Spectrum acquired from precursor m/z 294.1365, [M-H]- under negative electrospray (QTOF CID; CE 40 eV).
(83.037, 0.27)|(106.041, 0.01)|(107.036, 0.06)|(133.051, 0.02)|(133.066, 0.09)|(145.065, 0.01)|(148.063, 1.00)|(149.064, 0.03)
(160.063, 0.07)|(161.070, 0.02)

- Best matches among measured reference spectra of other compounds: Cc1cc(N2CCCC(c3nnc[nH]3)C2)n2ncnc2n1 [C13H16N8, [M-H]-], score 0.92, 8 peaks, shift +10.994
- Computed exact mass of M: 295.1433
- Give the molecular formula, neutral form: C16H17N5O
- Assign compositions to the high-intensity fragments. 160.063 C7H6N5-; 148.063 C6H6N5-; 133.066 C9H9O-
- Predicted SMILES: Cc1cc(NCC2CCOc3ccccc32)n2ncnc2n1
- Which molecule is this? N-[(3,4-dihydro-2H-1-benzopyran-4-yl)methyl]-5-methyl-[1,2,4]triazolo[1,5-a]pyrimidin-7-amine
